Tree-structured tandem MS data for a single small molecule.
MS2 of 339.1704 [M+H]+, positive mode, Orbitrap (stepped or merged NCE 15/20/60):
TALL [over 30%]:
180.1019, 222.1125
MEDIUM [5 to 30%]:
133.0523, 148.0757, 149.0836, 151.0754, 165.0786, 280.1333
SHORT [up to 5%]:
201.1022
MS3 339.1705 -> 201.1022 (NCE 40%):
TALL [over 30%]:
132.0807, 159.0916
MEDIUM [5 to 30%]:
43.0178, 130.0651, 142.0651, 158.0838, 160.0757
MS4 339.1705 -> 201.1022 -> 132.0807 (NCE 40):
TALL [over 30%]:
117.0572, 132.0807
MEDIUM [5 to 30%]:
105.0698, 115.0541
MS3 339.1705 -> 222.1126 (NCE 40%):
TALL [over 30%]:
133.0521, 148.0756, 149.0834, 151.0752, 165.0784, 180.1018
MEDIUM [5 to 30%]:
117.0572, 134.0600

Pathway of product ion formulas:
C20H23N2O3+ -(C8H10O2)-> C12H13N2O+ -(C3H3NO)-> C9H10N+
C20H23N2O3+ -(C8H7N)-> C12H16NO3+
{"formula": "C20H22N2O3", "smiles": "c1(C(CNC(C)=O)c2c[nH]c3ccccc23)cccc(OC)c1OC"}
